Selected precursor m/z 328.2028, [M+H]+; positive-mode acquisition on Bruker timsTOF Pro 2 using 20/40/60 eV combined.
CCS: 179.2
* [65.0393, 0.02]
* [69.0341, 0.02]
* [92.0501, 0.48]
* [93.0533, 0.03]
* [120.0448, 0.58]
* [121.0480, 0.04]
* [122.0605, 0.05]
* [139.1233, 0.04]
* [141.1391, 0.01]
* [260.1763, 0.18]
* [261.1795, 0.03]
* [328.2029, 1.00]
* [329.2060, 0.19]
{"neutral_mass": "327.1947", "candidate_formulas": "C19H25N3O2 (+2.6 ppm), C13H27F2N3O4 (-4.4 ppm), C14H31FNO4P (-6.0 ppm), C15H31ClFNO3 (-6.5 ppm), C12H30FN5S2 (+8.7 ppm); 28 CHNOPSFCl formulas within 10 ppm", "formula": "C19H25N3O2", "smiles": "Cc1ncccc1C(=O)N1CCC2CN(C(=O)C3CC3)CC2CC1"}
